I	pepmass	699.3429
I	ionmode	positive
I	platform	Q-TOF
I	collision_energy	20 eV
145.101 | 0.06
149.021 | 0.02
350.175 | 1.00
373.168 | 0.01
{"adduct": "[2M+H]+", "formula": "C22H23NO3", "fragments": "350.175 C22H24NO3+; 145.101 C11H13+", "groups": "carboxylic acid; amide; benzene ring", "smiles": "C1CC1N(C(=O)c1ccc(C(=O)O)cc1)C1CC(c2ccccc2C)C1"}
